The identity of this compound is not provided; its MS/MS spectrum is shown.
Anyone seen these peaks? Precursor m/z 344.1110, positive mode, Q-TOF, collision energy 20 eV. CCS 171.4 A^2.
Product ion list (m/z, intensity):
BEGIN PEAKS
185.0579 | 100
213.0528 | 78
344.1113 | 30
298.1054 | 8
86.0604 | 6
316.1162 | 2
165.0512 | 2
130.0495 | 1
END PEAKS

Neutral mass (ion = [M+H]+): 344.1110 - 1.0073 = 343.1037 Da.
Accurate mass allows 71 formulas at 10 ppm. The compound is C16H16F3NO4 (+1.7 ppm, 8 rings plus double bonds).
Candidate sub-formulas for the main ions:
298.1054 C15H15F3NO2+, loss of formic acid (or H2O + CO) (CH2O2)
213.0528 C11H8F3O+, loss of C5H9NO3
185.0579 C10H8F3+, loss of C6H9NO4
86.0604 C4H8NO+, loss of C12H9F3O3
Answer: 4-{1-[3-(trifluoromethyl)phenyl]cyclopropanecarbonyl}morpholine-2-carboxylic acid; C16H16F3NO4; O=C(O)C1CN(C(=O)C2(c3cccc(C(F)(F)F)c3)CC2)CCO1
